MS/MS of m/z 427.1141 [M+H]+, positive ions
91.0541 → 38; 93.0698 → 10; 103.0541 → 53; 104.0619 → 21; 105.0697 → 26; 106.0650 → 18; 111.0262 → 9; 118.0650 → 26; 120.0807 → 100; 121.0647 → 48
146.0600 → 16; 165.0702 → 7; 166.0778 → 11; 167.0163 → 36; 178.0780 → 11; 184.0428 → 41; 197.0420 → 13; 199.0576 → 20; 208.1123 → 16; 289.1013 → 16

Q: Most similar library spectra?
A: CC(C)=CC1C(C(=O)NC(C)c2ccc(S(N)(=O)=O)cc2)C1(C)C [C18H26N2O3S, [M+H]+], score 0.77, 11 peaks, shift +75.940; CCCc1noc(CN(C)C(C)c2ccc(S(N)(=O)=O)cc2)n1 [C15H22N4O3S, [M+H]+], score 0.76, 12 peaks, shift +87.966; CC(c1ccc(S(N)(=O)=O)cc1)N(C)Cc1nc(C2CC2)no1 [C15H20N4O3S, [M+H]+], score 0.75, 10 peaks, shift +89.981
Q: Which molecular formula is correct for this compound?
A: C22H22N2O3S2
Q: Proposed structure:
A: NS(=O)(=O)c1ccc(CCNC(=O)C(Sc2ccccc2)c2ccccc2)cc1
Q: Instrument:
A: Orbitrap ID-X
Q: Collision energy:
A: NCE 60
